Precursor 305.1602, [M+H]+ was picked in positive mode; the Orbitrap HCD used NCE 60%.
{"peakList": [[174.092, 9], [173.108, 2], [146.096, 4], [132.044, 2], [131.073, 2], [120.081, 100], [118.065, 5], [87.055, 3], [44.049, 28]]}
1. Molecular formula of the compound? C15H20N4O3
2. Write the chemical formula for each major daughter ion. 174.092 C11H12NO+; 120.081 C8H10N+; 44.049 C2H6N+
3. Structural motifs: amide; lactam; urea; benzene ring
4. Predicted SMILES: Cc1ccc(N2CCC(NC(=O)C(C)NC(N)=O)C2=O)cc1
